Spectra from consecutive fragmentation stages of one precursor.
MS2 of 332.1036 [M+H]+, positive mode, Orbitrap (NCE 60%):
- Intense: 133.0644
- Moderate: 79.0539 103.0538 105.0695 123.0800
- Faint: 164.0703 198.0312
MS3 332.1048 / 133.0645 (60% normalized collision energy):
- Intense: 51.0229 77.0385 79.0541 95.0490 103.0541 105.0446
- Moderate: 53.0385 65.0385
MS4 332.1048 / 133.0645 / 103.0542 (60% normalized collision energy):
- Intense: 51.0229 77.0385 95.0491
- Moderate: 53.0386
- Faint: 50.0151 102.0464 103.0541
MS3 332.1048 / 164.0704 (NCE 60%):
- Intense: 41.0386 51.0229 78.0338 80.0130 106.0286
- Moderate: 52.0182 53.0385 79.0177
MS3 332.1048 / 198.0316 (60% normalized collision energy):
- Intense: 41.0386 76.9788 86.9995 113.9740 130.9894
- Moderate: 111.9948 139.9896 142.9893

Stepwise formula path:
C18H19ClNO3+, minus C9H10ClNO2 gives C9H9O+, minus CH2O gives C8H7+
C18H19ClNO3+, minus C9H9ClO gives C9H10NO2+
C18H19ClNO3+, minus C9H10O gives C9H9ClNO2+
{"formula": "C18H18ClNO3", "name": "N-(8-chloro-3,4-dihydro-2H-1,5-benzodioxepin-7-yl)-4-ethylbenzamide", "smiles": "CCc1ccc(C(=O)Nc2cc3c(cc2Cl)OCCCO3)cc1"}
